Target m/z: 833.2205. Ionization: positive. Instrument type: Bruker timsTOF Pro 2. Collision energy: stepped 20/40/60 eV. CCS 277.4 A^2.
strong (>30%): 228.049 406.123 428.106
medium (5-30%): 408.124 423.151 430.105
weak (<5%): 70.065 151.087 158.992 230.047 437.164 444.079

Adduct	[2M+Na]+
Neutral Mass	405.1159
Formula	C19H20FN3O4S
Smiles	CC(=O)Nc1ccc(NC(=O)C2CCCN2S(=O)(=O)c2ccc(F)cc2)cc1
